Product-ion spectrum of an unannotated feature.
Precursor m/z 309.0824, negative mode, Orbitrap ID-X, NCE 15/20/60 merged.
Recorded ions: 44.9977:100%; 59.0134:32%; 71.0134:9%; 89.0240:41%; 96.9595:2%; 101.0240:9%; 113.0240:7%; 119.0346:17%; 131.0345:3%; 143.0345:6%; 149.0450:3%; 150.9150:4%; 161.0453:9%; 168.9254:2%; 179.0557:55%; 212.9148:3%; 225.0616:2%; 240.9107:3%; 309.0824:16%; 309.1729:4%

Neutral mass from [M+HCOO]-: 309.0824 - 44.9982 = 264.0842 Da.
My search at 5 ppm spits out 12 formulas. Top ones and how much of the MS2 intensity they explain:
C10H16O8 -1.2 ppm, 95%
C9H11F3N4O2 +3.0 ppm, 95%
C7H16F3N2O3P -3.3 ppm, 91%
C11H17FO4S +3.9 ppm, 95%
Candidate C10H16O8 preferred (-1.2 ppm, RDBE 3); candidates such as C9H11F3N4O2 achieve the same coverage only with more heteroatom kinds.
Which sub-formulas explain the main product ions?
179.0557 C6H11O6-, loss of C5H6O4
161.0453 C6H9O5-, loss of C5H8O5
119.0346 C4H7O4-, loss of C7H10O6
113.0240 C5H5O3-, loss of C6H12O7; hexuronic-acid or hexose ring fragment
101.0240 C4H5O3-, loss of C7H12O7
89.0240 C3H5O3-, loss of C8H12O7
71.0134 C3H3O2-, loss of C8H14O8
59.0134 C2H3O2-, loss of C9H14O8; acetate or sugar cross-ring ion
44.9977 CHO2-, loss of C10H16O8
Compound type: Organooxygen compounds / Carbohydrates and carbohydrate conjugates
Identified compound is Kinsenoside; C10H16O8; O=C1CC(OC2OC(CO)C(O)C(O)C2O)CO1
